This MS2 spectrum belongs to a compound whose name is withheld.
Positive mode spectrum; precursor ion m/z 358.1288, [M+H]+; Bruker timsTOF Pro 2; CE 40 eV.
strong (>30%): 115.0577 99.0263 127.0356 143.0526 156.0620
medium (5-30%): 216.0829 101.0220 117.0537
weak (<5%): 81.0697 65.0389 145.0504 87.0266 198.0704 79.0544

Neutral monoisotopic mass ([M+H]+): 358.1288 - 1.0073 = 357.1215 Da
Entry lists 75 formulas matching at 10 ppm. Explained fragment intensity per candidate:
C12H19N7O4S -1.1 ppm, 100%
C17H21F2NO3S +1.4 ppm, 100%
C11H23N3O8S +2.6 ppm, 100%
Candidates C17H21F2NO3S and C12H19N7O4S share identical fragment coverage; final call C17H21F2NO3S (+1.4 ppm, RDBE 7).
Assign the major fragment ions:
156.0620 C8H8F2N+, loss of C9H14O3S
143.0526 C7H11OS+, loss of C10H11F2NO2
127.0356 C7H5F2+, loss of C10H17NO3S
115.0577 C6H11S+, loss of C11H11F2NO3
99.0263 C5H7S+, loss of C12H15F2NO3
Product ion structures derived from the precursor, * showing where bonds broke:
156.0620 *CN(*)Cc1cccc(F)c1F
143.0526 *C(=O)CC1CCSCC1
127.0356 *Cc1cccc(F)c1F
115.0577 *CC1CCSCC1
ID: O=C(O)CCN(Cc1cccc(F)c1F)C(=O)CC1CCSCC1  FORMULA: C17H21F2NO3S
